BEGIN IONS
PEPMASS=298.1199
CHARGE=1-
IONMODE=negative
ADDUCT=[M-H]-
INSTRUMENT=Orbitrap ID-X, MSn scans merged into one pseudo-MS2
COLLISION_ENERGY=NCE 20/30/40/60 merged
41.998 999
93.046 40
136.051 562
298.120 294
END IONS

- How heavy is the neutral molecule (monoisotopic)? 299.1270
- Best-fit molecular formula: C16H17N3O3
- Molecular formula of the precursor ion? C16H16N3O3-
- Sum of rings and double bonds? 10
- Elucidated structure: Cc1cc(C(=O)NCC(Cc2ccccc2)C(=O)O)ncn1
